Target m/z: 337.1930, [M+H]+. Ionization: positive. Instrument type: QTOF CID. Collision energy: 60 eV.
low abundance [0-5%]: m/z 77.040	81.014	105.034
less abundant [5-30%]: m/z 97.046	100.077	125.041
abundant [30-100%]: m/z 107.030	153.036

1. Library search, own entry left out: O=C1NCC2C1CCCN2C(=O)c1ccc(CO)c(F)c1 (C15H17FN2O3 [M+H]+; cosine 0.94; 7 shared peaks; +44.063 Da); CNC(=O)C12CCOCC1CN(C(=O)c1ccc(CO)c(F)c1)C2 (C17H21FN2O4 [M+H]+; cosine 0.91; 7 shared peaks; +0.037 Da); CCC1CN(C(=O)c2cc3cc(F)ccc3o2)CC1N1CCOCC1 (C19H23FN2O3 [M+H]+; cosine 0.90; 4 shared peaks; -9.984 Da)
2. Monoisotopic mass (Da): 336.1849
3. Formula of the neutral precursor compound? C18H25FN2O3
4. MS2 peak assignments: 153.036 C8H6FO2+, 107.030 C7H4F+, 97.046 C6H6F+
5. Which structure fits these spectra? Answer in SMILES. O=C(c1ccc(CO)c(F)c1)N1CCCC(CN2CCOCC2)C1
